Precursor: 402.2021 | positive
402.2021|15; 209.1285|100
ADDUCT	[M+H]+
CANDIDATE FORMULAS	C21H27N3O5 (-0.6 ppm), C14H30ClF2N7S (+2.1 ppm), C15H36N3O3PS2 (+3.1 ppm), C12H26F3N9OS (+3.8 ppm), C15H32ClN3O7 (+4.8 ppm); 39 CHNOPSFCl formulas within 5 ppm
FORMULA	C21H27N3O5
FRAGMENTS	209.1285 C11H17N2O2+
SMILES	CCOC(=O)c1c(C)[nH]c(C(=O)N2CCCC(C(=O)NCc3ccco3)C2)c1C
NAME	ETHYL 5-(3-{[(FURAN-2-YL)METHYL]CARBAMOYL}PIPERIDINE-1-CARBONYL)-2,4-DIMETHYL-1H-PYRROLE-3-CARBOXYLATE
INSTRUMENT	Orbitrap ID-X
COLLISION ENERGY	15% (normalized)
